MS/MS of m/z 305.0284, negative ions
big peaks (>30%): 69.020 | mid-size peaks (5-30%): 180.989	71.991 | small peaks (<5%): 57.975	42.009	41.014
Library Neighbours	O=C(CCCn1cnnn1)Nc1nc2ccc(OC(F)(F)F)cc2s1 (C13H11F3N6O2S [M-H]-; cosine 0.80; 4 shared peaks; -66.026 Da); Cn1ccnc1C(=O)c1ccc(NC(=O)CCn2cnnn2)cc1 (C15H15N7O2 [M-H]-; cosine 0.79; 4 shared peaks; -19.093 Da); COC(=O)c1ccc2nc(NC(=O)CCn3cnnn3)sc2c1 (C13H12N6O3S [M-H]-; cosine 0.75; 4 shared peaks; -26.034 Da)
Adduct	[M-H]-
Formula	C11H10N6OS2
Fragments	69.020 CHN4-
Smiles	O=C(CCn1cnnn1)Nc1nc(-c2cccs2)cs1
Instrument	Orbitrap ID-X
Collision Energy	60% (normalized)
